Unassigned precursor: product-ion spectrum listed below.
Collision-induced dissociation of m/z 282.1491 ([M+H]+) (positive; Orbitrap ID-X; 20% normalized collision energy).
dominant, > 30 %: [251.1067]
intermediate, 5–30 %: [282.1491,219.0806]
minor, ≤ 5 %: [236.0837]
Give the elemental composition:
C18H19NO2
Predicted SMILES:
COc1cc2c3c(c1O)-c1ccccc1CC3N(C)CC2
Compound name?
(-)-Lirinidine
